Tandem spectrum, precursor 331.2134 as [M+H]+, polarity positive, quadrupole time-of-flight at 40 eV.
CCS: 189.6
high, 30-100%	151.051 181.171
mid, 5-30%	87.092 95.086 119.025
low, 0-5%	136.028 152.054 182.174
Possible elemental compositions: C11H26N10S (-0.4 ppm), C18H26N4O2 (+1.7 ppm), C15H30N4O2S (-8.6 ppm), C13H24F2N8 (-9.3 ppm); 20 CHNOPSFCl formulas within 10 ppm
Based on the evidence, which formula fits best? C18H26N4O2
Fragment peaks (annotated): 181.171 C11H21N2+; 151.051 C7H7N2O2+; 95.086 C7H11+
Contained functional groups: methoxy, tertiary amine, urea, pyridine, piperazine
SMILES: COc1cc(NC(=O)N2CCN(C3CC4CCC3C4)CC2)ccn1
